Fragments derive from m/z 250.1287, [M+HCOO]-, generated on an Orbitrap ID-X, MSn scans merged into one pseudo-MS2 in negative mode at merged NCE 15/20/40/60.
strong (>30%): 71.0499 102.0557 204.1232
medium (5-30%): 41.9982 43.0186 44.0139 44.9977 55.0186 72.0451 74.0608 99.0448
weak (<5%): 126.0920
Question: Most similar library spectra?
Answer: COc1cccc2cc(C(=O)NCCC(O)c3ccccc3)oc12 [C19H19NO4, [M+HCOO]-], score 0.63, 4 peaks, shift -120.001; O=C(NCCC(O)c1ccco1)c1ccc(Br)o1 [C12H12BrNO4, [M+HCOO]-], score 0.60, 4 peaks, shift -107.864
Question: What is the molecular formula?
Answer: C9H19NO4
Question: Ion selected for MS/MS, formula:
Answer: C10H20NO6-
Question: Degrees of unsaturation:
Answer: 1
Question: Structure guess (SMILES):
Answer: CC(C)(CO)C(O)C(=O)NCCCO
